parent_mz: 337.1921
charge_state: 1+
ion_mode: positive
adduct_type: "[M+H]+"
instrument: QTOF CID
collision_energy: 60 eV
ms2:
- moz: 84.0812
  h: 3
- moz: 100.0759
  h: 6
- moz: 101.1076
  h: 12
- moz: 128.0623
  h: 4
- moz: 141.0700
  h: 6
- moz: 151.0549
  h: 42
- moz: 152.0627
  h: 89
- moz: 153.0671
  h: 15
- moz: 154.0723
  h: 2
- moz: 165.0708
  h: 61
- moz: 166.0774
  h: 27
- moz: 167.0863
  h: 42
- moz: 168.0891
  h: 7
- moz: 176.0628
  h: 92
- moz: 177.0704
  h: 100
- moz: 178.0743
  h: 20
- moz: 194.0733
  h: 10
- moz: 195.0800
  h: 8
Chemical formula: C21H24N2O2
Structural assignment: CC(=O)N1CCCN(C(=O)C2CC2c2cccc3ccccc23)CC1
